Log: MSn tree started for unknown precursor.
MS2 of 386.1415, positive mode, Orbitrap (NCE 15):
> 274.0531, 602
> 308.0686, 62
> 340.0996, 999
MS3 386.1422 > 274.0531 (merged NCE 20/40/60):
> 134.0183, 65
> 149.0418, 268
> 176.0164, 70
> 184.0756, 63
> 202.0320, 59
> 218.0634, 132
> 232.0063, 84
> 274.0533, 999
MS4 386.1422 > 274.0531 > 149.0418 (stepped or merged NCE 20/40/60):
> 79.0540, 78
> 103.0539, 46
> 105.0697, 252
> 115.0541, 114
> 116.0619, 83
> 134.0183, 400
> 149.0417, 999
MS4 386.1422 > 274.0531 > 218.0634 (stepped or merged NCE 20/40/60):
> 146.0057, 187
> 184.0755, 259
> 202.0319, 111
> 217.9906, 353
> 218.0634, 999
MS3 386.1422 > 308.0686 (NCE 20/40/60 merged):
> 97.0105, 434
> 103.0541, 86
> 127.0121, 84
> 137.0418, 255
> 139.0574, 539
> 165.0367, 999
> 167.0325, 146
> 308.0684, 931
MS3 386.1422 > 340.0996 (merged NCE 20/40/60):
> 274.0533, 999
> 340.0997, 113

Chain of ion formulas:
C21H24NO4S+ -(C7H12O)-> C14H12NO3S+ -(C5H3NO3)-> C9H9S+
C21H24NO4S+ -(C7H12O)-> C14H12NO3S+ -(C2O2)-> C12H12NOS+
C21H24NO4S+ -(C2H6O)-> C19H18NO3S+
Precursor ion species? [M+H]+
Top-ranked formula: C21H23NO4S
Predicted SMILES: CCOC(=O)c1c(N2C(=O)C3C4C=CC(C4)C3C2=O)sc2c1CCC(C)C2
